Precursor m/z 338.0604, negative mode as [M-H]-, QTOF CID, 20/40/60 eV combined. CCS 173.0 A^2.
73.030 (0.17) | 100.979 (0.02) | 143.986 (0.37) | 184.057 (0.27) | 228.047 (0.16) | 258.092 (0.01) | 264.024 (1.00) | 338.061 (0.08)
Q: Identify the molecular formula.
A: C16H15ClFNO4
Q: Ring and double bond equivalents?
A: 9
Q: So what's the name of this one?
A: methyl 3-[(2-chlorofuran-3-yl)formamido]-3-(4-fluorophenyl)butanoate
Q: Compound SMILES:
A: COC(=O)CC(C)(NC(=O)c1ccoc1Cl)c1ccc(F)cc1
